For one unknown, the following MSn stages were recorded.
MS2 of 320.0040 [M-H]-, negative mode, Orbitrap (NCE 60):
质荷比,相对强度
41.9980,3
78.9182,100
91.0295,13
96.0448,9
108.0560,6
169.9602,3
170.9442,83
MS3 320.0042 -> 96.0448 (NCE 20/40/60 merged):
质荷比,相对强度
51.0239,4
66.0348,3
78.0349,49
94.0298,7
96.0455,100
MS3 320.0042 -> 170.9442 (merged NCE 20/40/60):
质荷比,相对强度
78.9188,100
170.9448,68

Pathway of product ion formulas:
C13H11BrN3O2- -(C7H7N3O)-> C6H4BrO-
1. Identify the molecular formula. C13H12BrN3O2
2. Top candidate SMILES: O=C(COc1ccc(Br)cc1)NN=Cc1ccc[nH]1
